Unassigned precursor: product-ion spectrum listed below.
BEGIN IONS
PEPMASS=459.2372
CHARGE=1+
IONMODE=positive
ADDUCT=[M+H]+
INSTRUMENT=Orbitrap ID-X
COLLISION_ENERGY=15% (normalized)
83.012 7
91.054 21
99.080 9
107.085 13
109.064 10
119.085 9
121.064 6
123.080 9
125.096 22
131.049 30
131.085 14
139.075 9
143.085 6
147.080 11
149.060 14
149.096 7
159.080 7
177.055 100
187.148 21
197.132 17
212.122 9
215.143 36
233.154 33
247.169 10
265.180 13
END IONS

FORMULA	C26H34O7
GROUPS	carboxylic acid, ester, methoxy, epoxide, prenyl
SMILES	COC1C(OC(=O)C=CC=CC=CC=CC(=O)O)CCC2(CO2)C1C1(C)OC1CC=C(C)C
NAME	fumagillin
